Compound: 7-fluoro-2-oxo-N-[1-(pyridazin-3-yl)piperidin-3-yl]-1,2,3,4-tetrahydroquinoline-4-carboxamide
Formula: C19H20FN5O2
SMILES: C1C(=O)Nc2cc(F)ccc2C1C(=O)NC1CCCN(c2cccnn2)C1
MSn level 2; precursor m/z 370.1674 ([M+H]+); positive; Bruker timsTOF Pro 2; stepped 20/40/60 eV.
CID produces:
108.056   192 "C5H6N3+"; 134.072   168; 146.041   149 "C9H5FN+"
162.103   565; 164.051   169 "C9H7FNO+"; 179.130   125
370.168   1000 "C19H21FN5O2+"
CCS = 179.2
